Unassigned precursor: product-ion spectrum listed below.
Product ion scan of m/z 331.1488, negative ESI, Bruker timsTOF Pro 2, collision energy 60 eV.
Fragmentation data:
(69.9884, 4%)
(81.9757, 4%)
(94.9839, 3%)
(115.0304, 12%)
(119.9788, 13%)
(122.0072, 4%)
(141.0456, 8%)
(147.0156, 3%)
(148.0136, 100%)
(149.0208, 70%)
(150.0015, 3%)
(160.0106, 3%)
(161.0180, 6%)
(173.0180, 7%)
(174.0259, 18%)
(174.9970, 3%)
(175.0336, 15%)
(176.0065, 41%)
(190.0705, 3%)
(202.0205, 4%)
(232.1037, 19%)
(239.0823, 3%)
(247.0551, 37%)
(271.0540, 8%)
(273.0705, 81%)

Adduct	[M-H]-
Formula	C18H24N2O2S
Smiles	C1(C(C)(C)C)CCc2c(sc(NC(=O)C3CCOC3)c2C#N)C1
